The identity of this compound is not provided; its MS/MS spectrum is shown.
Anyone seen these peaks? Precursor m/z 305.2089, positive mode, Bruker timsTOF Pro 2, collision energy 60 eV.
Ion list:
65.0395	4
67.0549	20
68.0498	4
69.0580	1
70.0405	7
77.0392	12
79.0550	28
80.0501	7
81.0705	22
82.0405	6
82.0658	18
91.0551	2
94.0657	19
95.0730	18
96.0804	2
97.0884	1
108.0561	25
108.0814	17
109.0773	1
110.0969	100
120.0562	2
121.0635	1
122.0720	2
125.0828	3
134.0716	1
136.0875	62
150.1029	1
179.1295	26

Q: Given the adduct [M+H]+, what is the neutral mass? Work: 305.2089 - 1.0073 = 304.2016 Da.
Searched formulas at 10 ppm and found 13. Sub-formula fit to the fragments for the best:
C15H24N6O +1.5 ppm, 100%
C12H25FN6O2 -2.2 ppm, 72%
C13H29N4O2P -3.9 ppm, 68%
C12H28N6OS -9.6 ppm, 68%
Of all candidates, C15H24N6O explains the product ions best (+1.5 ppm, RDBE 7).
Formulas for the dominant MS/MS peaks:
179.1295 C9H15N4+, loss of C6H10N2O
136.0875 C7H10N3+, loss of C8H15N3O
110.0969 C7H12N+, loss of C8H13N5O
108.0561 C5H6N3+, loss of C10H19N3O
79.0550 C6H7+, loss of C9H18N6O
Substructure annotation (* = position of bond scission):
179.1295 *CN1CCCC(Cn2cncn2)C1
110.0969 *CC1CCCN(C*)C1
Structure: c1(CC(C)C)noc(CN2CCCC(Cn3cncn3)C2)n1 (C15H24N6O).
